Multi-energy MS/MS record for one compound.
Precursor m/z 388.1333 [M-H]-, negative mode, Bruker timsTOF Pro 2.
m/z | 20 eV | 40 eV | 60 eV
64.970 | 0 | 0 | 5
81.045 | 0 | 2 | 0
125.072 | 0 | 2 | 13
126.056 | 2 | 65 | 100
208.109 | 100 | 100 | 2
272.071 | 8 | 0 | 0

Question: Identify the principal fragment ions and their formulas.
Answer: 208.109 C10H14N3O2-; 125.072 C6H9N2O-
Question: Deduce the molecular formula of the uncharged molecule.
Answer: C19H23N3O4S
Question: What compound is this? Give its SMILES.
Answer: O=S(=O)(NCC1CCC(c2nc(C3CC3)no2)O1)C1Cc2ccccc2C1
